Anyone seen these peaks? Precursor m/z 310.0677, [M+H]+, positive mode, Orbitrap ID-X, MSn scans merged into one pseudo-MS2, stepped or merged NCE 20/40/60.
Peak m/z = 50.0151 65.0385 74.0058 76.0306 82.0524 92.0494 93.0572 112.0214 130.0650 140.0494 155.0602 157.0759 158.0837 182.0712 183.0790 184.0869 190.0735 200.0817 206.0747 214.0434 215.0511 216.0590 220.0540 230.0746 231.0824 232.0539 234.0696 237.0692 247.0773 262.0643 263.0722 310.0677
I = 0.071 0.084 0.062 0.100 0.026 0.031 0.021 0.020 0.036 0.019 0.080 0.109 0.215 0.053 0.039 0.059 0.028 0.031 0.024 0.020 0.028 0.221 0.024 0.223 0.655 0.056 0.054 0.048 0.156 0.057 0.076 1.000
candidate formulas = C13H15N3O2S2 (-0.5 ppm), C8H7F4N7O2 (+2.2 ppm), C8H16ClN7S2 (+2.3 ppm), C9H15ClF3NO5 (+4.3 ppm); 35 CHNOPSFCl formulas within 5 ppm
formula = C13H15N3O2S2
fragments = 263.0722 C12H13N3O2S+; 231.0824 C12H13N3S+; 230.0746 C12H12N3S+; 216.0590 C11H10N3S+; 76.0306 C6H4+
groups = sulfone, aniline nitrogen, thioether, benzene ring, pyrimidine
smiles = CSc1ncc(C)c(Nc2ccc(S(C)(=O)=O)cc2)n1
